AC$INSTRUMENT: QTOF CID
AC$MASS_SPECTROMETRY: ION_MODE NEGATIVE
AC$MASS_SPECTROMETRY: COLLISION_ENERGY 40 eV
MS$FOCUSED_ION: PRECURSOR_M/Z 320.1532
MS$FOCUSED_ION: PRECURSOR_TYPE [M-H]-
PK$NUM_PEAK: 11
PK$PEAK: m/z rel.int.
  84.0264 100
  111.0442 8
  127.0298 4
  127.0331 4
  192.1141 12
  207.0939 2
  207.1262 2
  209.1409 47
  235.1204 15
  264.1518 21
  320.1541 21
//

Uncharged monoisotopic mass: 321.1601. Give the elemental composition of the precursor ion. C15H19FN5O2-. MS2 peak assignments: 235.1204 C11H15N4O2-; 209.1409 C10H17N4O-; 192.1141 C10H14N3O-; 127.0331 C5H4FN2O-; 84.0264 C4H3FN-. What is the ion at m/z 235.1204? C11H15N4O2-. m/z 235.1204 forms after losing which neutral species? C4H4FN. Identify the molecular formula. C15H20FN5O2. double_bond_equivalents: 8. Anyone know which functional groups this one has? amide; aryl fluoride. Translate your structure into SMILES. Cn1c(CC2CCCCC2NC(=O)c2cc(F)c[nH]2)n[nH]c1=O.
